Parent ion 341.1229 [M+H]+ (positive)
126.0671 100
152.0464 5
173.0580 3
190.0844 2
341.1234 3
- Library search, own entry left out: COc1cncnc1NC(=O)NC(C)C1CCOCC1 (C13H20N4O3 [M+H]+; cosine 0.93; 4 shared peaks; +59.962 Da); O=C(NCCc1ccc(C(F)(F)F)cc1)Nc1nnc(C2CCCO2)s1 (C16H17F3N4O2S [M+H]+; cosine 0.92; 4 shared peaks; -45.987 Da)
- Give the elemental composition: C15H15F3N4O2
- What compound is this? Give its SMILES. Cn1ccnc(NC(=O)NCc2ccccc2CC(F)(F)F)c1=O
- Instrument: Bruker timsTOF Pro 2
- Which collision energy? 20 eV
- CCS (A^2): 174.9
